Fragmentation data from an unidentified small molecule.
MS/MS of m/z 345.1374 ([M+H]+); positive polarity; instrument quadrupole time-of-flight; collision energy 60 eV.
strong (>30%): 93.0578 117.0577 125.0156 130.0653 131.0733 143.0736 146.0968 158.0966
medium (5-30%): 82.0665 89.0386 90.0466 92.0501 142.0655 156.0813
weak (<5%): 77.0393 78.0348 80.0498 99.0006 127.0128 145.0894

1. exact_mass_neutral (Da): 344.1292
2. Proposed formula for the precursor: C19H22ClN2O2+
3. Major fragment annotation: 158.0966 C11H12N+, 146.0968 C10H12N+, 143.0736 C10H9N+, 131.0733 C9H9N+, 130.0653 C9H8N+, 125.0156 C7H6Cl+, 117.0577 C8H7N+, 93.0578 C6H7N+
4. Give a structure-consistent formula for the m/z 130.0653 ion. C9H8N+
5. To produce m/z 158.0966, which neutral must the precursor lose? C8H10ClNO2
6. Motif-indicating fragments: 125.0156 = chlorobenzyl
7. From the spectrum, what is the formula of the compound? C19H21ClN2O2
8. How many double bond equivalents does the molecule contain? 10
9. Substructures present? amide; alcohol; benzene ring; pyridine; piperidine; aryl chloride
10. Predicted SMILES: N1(C(=O)Cc2ccc(Cl)cc2)CCC(O)(Cc2ccccn2)CC1
